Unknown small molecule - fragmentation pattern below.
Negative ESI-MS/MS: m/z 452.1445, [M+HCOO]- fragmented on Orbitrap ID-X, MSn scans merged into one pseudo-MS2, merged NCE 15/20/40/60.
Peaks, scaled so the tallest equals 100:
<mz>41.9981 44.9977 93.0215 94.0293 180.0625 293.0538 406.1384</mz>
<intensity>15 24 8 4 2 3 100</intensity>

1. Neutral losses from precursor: CH2O2 (formic acid from the adduct) to 406.1384
2. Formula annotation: C20H20F3N3O3
3. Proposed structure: CC(C)Oc1cncc(C(=O)N2CCNC(=O)C2c2ccc(C(F)(F)F)cc2)c1
